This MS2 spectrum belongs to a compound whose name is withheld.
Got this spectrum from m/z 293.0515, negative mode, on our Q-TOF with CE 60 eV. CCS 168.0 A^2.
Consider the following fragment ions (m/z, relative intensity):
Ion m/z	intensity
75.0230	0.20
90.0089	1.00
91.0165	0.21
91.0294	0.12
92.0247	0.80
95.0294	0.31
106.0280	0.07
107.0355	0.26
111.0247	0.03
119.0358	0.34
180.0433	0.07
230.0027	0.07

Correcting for [M-H]-, the parent compound comes out at 293.0515 + 1.0073 = 294.0588 Da.
Taking C12H11FN4O2S from the 61 candidates at 10 ppm (+0.3 ppm error, RDBE 9).
Key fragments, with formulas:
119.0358 C5H3N4-, loss of C7H7FO2S
107.0355 C4H3N4-, loss of C8H7FO2S
95.0294 C6H4F-, loss of C6H6N4O2S
92.0247 C4H2N3-, loss of C8H8FNO2S
90.0089 C4N3-, loss of C8H10FNO2S
Fragmentation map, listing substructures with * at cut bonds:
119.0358 *Cn1ncc(C#N)c1N*
107.0355 *Nc1c(C#N)cnn1*
95.0294 *c1ccccc1F
92.0247 *c1c(C#N)cnn1*
What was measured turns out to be CCn1ncc(C#N)c1NS(=O)(=O)c1ccccc1F, i.e. C12H11FN4O2S.
